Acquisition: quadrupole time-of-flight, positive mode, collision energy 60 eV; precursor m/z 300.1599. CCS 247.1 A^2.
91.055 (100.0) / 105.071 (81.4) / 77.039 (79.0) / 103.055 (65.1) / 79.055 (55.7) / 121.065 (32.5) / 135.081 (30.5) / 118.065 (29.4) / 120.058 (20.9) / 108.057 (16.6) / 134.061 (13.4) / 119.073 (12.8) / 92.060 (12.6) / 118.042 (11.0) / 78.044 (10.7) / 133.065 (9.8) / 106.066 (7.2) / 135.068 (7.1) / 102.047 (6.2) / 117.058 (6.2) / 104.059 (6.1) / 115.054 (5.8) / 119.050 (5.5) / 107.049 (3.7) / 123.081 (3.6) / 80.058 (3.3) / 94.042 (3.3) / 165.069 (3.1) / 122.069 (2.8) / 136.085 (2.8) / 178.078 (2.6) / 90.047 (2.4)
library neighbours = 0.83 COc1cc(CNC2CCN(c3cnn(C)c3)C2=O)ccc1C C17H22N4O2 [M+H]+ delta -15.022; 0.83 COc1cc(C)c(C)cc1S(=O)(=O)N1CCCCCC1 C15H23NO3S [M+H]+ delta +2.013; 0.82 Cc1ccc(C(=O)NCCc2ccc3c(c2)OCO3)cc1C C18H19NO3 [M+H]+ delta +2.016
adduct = [M+H]+
candidate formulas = C18H21NO3 (+1.6 ppm), C8H22FN7O2S (-4.5 ppm), C12H26ClNO5 (+8.9 ppm), C11H26NO6P (+9.5 ppm), C15H25NO3S (-9.7 ppm); 26 CHNOPSFCl formulas within 10 ppm
formula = C18H21NO3
fragments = 105.071 C8H9+; 91.055 C7H7+; 77.039 C6H5+
diagnostic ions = 121.065 = methoxybenzyl, 91.055 = benzyl/tropylium, 77.039 = phenyl
smiles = COc1ccc(CCNC(=O)C(OC)c2ccccc2)cc1
